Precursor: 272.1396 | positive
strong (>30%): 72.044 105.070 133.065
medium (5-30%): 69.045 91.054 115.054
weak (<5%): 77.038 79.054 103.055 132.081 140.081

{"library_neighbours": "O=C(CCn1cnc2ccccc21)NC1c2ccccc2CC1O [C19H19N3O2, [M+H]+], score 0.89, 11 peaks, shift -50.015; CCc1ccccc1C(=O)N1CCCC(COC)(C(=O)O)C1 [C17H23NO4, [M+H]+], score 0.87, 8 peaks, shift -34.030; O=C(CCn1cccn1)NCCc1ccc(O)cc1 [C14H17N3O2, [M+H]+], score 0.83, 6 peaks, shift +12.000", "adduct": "[M+H]+", "formula": "C15H17N3O2", "diagnostic_ions": "91.054 = benzyl/tropylium; 77.038 = phenyl", "name": "N-[(1S,2R)-2-hydroxy-2,3-dihydro-1H-inden-1-yl]-3-(1H-imidazol-1-yl)propanamide", "smiles": "O=C(CCn1ccnc1)NC1c2ccccc2CC1O", "instrument": "Bruker timsTOF Pro 2", "collision_energy": "40 eV", "ccs": "164.2"}
